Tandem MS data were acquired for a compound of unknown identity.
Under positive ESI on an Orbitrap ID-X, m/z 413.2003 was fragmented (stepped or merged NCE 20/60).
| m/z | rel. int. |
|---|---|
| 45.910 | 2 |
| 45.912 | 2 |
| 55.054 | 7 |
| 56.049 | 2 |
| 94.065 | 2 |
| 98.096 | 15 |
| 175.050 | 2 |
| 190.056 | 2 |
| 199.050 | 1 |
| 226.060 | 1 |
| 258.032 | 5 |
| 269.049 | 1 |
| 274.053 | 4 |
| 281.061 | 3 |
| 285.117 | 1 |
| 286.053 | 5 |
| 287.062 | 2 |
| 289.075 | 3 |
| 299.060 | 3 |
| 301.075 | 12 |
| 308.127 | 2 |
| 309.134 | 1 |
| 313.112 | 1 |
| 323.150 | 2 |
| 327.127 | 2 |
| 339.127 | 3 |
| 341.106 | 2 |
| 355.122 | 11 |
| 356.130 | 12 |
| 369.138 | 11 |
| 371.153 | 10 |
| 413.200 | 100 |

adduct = [M+H]+
neutral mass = 412.1933
precursor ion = C22H29N4O2S+
formula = C22H28N4O2S
rdbe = 11
smiles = CCCOc1ccc(-c2nc(SC)nc(N3CCC(C)CC3)c2C#N)cc1OC
